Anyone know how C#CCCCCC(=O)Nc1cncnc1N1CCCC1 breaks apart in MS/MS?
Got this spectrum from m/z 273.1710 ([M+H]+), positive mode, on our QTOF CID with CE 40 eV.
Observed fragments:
# INTENSE, > 30 %
165.114 [C8H13N4+]
# MODERATE, 5–30 %
70.065 [C4H8N+]; 96.056 [C4H6N3+]; 109.064 [C7H9O+]; 123.067 [C5H7N4+]; 135.067 [C6H7N4+]; 136.075; 137.083 [C6H9N4+]; 163.063 [C7H7N4O+]; 191.094 [C9H11N4O+]; 273.172 [C15H21N4O+]
# FAINT, ≤ 5 %
79.054 [C6H7+]; 81.070 [C6H9+]; 121.051 [C5H5N4+]; 121.077; 134.072 [C7H8N3+]; 148.085; 166.098 [C8H12N3O+]; 178.085 [C8H10N4O+]; 202.098 [C11H12N3O+]
CCS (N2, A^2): 167.5
